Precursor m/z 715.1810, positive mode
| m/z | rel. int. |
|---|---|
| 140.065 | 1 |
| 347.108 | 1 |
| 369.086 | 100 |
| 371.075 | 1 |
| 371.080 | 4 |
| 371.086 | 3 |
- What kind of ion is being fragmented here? [2M+Na]+
- Exact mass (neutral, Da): 346.0963
- What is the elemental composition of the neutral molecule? C15H17F3N2O2S
- MS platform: Bruker timsTOF Pro 2
- Energy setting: 40 eV
- CCS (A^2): 239.1
